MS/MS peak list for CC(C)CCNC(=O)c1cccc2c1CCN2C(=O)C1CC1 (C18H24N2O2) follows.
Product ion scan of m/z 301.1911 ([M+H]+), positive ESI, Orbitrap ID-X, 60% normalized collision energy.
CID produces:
41.0384:153 C3H5+; 43.0541:95 C3H7+; 69.0332:589 C4H5O+; 71.0852:42 C5H11+; 118.0650:361 C8H8N+; 120.0806:999 C8H10N+; 128.0493:60 C9H6N+; 146.0600:329 C9H8NO+; 160.0757:47 C10H10NO+; 160.1121:66 C11H14N+; 189.0661:37 C10H9N2O2+
